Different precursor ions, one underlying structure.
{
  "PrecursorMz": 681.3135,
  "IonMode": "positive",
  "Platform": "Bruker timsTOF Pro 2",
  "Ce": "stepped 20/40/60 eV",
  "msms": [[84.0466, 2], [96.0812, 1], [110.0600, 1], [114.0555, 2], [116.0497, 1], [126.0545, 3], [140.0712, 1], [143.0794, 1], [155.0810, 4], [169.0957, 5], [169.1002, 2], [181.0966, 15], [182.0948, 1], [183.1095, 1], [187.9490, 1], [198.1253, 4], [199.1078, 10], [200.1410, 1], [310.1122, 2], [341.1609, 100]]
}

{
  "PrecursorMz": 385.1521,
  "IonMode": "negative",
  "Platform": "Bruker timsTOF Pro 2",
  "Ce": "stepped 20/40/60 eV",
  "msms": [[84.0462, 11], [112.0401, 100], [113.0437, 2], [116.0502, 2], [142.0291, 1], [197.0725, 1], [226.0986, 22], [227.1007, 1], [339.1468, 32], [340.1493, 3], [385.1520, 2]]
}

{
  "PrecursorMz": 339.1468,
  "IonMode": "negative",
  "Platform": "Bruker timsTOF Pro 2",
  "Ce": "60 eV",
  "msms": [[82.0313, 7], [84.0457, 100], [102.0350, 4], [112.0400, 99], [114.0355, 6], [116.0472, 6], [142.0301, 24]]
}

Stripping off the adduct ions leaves 340.1531 from 681.3135 as [2M+H]+, 340.1539 from 385.1521 as [M+HCOO]-, 340.1541 from 339.1468 as [M-H]-.
1. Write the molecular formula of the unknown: C18H20N4O3
2. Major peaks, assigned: from the [2M+H]+ precursor, 341.1609 C18H21N4O3+; 198.1253 C9H16N3O2+; 181.0966 C9H13N2O2+; 155.0810 C7H11N2O2+; 126.0545 C6H8NO2+
3. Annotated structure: CNC(=O)C1CC(=O)N(C2CN(C(=O)Cc3cccc(C#N)c3)C2)C1
4. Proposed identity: 1-{1-[2-(3-cyanophenyl)acetyl]azetidin-3-yl}-N-methyl-5-oxopyrrolidine-3-carboxamide
